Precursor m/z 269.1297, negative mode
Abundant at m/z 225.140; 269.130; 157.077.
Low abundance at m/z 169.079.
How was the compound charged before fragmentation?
[M-H]-
Formulas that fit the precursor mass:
C16H18N2O2 (+0.6 ppm), C11H19ClN6 (+3.7 ppm), C11H18F4N2O (+5.4 ppm), C9H15FN8O (+6.3 ppm); 21 CHNOPSFCl formulas within 10 ppm
Identify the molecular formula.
C16H18N2O2
What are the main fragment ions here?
225.140 C15H17N2-, 157.077 C10H9N2-
Report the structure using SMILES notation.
Cc1cc(N2CC(C)C(C(=O)O)C2)nc2ccccc12
Which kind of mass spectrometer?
Bruker timsTOF Pro 2
Energy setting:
20/40/60 eV combined
CCS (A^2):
174.4
